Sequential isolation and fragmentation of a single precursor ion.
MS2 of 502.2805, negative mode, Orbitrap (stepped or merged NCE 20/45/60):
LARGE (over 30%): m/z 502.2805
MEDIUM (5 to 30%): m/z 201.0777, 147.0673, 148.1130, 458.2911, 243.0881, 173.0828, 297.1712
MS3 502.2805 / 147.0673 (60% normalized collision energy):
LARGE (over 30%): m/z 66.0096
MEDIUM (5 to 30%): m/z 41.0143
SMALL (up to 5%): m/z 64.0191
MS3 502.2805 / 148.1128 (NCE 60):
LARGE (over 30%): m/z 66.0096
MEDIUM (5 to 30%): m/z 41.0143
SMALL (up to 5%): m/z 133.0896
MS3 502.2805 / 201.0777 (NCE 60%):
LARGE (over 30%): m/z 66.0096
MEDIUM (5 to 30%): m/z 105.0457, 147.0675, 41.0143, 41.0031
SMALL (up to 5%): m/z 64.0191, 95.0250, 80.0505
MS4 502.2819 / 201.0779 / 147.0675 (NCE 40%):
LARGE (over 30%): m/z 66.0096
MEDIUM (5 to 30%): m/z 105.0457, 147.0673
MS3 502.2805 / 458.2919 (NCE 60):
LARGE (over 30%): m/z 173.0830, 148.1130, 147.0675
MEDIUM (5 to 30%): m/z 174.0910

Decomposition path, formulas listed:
C29H36N5O3-, minus C22H29NO3 gives C7H7N4-
C29H36N5O3-, minus C19H22N4O3 gives C10H14N-
C29H36N5O3-, minus C19H27NO2 gives C10H9N4O-, minus C3H2O gives C7H7N4-
C29H36N5O3-, minus CO2 gives C28H36N5O-
What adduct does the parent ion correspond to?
[M-H]-
Candidate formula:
C29H37N5O3
Ontology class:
Triazolopyrimidines
Substance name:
Filibuvir
Compound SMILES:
CCc1cc(CCC2(C3CCCC3)CC(O)=C(Cc3nc4nc(C)cc(C)n4n3)C(=O)O2)cc(CC)n1
